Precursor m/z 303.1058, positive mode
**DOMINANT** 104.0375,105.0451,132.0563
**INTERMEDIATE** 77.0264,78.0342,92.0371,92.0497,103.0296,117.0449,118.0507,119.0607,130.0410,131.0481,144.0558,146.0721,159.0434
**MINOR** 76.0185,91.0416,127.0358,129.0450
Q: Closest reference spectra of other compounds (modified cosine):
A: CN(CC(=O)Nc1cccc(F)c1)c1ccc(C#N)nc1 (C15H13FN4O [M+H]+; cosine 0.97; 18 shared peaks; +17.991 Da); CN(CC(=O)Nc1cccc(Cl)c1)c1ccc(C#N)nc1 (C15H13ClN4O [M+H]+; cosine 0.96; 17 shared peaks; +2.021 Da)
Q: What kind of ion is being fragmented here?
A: [M+H]+
Q: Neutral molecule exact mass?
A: 302.0979
Q: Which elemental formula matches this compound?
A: C15H12F2N4O
Q: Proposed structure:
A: n1cc(N(C)CC(=O)Nc2cc(F)cc(F)c2)ccc1C#N
Q: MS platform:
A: Bruker timsTOF Pro 2
Q: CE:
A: 60 eV
Q: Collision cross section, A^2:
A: 177.2
